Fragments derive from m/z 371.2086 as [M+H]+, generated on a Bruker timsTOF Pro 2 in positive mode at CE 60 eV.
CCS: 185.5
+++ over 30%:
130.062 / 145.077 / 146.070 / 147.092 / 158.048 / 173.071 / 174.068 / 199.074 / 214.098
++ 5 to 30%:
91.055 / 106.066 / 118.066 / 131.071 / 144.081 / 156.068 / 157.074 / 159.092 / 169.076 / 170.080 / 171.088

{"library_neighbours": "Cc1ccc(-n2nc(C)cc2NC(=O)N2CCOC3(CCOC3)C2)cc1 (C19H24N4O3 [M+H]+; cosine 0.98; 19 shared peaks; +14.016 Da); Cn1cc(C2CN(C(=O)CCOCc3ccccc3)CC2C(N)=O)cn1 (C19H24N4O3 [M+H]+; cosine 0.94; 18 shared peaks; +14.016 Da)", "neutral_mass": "370.2005", "formula": "C20H26N4O3", "fragments": "214.098 C12H12N3O+, 170.080 C8H12NO3+, 169.076 C11H9N2+, 159.092 C10H11N2+, 156.068 C10H8N2+, 106.066 C7H8N+, 91.055 C7H7+", "smiles": "Cc1ccc(-n2nc(C)cc2NC(=O)N2CCOC3(CCCOC3)C2)cc1"}
